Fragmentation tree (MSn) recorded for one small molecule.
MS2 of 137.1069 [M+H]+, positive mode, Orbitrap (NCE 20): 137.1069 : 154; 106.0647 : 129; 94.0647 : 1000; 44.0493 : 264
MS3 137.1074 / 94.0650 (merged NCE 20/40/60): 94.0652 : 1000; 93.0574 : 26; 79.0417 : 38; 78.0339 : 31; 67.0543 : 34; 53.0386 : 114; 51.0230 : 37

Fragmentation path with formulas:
C8H13N2+, minus C2H5N gives C6H8N+
{"formula": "C8H12N2", "class": "Organonitrogen compounds / Amines", "np_class": "Alkaloids / Nicotinic acid alkaloids", "name": "betahistine", "smiles": "CNCCc1ccccn1"}
